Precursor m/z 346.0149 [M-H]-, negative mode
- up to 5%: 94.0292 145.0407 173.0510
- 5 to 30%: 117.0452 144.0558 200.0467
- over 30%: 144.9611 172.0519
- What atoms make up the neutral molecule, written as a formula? C16H11Cl2N3O2
- What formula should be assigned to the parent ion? C16H10Cl2N3O2-
- Suggested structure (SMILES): Nc1nc(COC(=O)c2c(Cl)cccc2Cl)nc2ccccc12
- Which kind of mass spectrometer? Bruker timsTOF Pro 2
- Energy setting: 40 eV
- CCS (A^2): 178.2
